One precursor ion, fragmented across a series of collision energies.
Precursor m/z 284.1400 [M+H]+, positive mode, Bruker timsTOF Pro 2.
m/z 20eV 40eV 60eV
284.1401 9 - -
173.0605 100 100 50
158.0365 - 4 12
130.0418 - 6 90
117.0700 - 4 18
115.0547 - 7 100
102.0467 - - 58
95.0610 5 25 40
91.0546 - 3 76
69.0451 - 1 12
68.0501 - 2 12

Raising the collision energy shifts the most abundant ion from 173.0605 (C11H9O2+) to 115.0547 (C9H7+).
Which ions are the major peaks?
173.0605 C11H9O2+; 117.0700 C9H9+; 115.0547 C9H7+; 102.0467 C8H6+; 95.0610 C5H7N2+; 91.0546 C7H7+; 69.0451 C3H5N2+
Formula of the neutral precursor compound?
C16H17N3O2
Translate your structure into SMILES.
CCc1ccc2occ(C(=O)NCCc3cn[nH]c3)c2c1
